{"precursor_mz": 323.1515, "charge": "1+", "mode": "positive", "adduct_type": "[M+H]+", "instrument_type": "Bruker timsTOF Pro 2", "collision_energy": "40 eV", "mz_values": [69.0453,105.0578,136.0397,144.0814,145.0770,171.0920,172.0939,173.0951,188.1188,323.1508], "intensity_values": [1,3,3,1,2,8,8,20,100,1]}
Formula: C18H18N4O2
Smiles: Cc1ccc(C(=O)NC(C)c2ccc(-n3ccnc3)cc2)c(=O)[nH]1
Name: N-{1-[4-(1H-imidazol-1-yl)phenyl]ethyl}-6-methyl-2-oxo-1,2-dihydropyridine-3-carboxamide
